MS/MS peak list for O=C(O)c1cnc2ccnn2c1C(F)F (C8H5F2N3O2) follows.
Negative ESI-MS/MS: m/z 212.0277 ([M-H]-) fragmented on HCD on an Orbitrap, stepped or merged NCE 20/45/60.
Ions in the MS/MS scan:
mz <- c(65.003, 65.014, 65.998, 74.003, 89.003, 89.014, 92.025, 105.033, 116.014, 116.025, 117.009, 133.028, 136.020, 136.031, 137.015, 144.020, 148.031, 164.027, 192.022, 212.028)
int <- c(3, 4, 5, 3, 17, 7, 3, 10, 6, 4, 2, 4, 4, 4, 10, 4, 3, 9, 3, 100)
